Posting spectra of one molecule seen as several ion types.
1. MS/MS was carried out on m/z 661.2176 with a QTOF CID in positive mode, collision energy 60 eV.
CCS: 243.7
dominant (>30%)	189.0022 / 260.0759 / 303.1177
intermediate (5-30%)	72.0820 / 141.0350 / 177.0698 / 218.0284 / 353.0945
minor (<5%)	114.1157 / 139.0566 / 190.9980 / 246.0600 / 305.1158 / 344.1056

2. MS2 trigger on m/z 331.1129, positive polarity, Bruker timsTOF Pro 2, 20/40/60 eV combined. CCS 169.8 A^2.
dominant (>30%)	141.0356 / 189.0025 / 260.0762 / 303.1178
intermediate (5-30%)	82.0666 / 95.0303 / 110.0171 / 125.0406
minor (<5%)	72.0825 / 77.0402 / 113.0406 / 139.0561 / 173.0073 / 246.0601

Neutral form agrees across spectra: 330.1052 from 661.2176 as [2M+H]+; 330.1056 from 331.1129 as [M+H]+.
Based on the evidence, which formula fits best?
C14H19FN2O4S
Peak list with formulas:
from the [M+H]+ precursor, 303.1178 C13H20FN2O3S+; 260.0762 C11H15FNO3S+; 189.0025 C7H6FO3S+; 125.0406 C7H6FO+; 110.0171 C6H3FO+
Identify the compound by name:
(3R)-3-ethyl-4-(2-fluoro-4-methoxybenzenesulfonyl)-1,4-diazepan-2-one
Proposed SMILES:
CCC1C(=O)NCCCN1S(=O)(=O)c1ccc(OC)cc1F
